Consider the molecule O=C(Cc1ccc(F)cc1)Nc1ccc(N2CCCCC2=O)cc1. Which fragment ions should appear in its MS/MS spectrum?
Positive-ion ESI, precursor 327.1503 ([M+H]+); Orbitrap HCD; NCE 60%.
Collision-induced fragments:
327.151   7%
283.125   3%
191.118   60%
190.110   3%
174.091   3%
173.107   4%
163.123   6%
147.091   30%
135.091   6%
134.084   7%
132.068   4%
130.065   10%
121.076   8%
110.060   5%
109.045   100%
108.068   6%
107.060   15%
92.049   6%
82.065   8%
55.054   5%
